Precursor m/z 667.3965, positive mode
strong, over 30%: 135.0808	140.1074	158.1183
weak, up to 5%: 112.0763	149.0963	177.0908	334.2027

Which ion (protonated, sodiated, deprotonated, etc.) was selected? [2M+H]+
Formula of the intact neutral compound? C19H27NO4
Assign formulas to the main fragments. 177.0908 C11H13O2+, 158.1183 C8H16NO2+, 140.1074 C8H14NO+, 135.0808 C9H11O+
rdbe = 7
Output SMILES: COc1cccc(C(C)CC(=O)N2CCCCC2CCC(=O)O)c1
Which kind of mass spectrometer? Bruker timsTOF Pro 2
Collision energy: 60 eV
Collision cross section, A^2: 246.9
